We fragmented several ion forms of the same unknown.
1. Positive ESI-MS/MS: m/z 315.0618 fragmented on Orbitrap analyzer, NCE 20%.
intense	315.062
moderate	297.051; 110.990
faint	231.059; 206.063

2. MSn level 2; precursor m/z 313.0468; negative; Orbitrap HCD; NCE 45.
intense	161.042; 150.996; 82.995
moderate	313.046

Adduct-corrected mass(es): 314.0545 from 315.0618 as [M+H]+; 314.0541 from 313.0468 as [M-H]-.
formula: C16H14N2OS2
fragments: from the [M+H]+ precursor, 297.051 C16H13N2S2+; 110.990 C5H3OS+
smiles: Cc1ccc(C)c(-c2csc(NC(=O)c3cccs3)n2)c1
